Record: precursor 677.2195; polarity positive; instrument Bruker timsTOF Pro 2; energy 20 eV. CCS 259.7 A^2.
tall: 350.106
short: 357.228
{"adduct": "[2M+Na]+", "neutral_mass": "327.1154", "formula": "C16H17N5OS"}
